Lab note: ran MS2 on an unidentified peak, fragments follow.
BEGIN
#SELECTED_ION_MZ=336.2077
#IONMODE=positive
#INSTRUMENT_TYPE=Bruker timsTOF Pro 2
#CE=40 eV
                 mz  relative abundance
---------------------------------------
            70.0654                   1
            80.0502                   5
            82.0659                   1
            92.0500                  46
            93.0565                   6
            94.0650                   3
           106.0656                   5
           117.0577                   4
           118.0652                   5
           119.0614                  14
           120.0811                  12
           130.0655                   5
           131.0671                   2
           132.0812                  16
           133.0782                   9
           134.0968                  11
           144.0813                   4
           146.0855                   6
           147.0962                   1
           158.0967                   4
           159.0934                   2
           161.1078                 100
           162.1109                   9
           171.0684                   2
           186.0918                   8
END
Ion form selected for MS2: [M+H]+
Molecular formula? C21H25N3O
Please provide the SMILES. CC1CCc2ccccc2N1C(=O)CN(Cc1ccccn1)C1CC1
